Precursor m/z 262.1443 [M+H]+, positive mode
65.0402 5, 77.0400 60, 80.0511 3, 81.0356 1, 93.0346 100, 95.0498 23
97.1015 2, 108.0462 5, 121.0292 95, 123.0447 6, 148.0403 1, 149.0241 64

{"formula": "C15H19NO3", "diagnostic_ions": "77.0400 = phenyl", "groups": "amide, benzene ring", "smiles": "CC1(C)CCCC1NC(=O)c1ccc2c(c1)OCO2", "instrument": "Bruker timsTOF Pro 2", "collision_energy": "60 eV", "ccs": "163.0"}
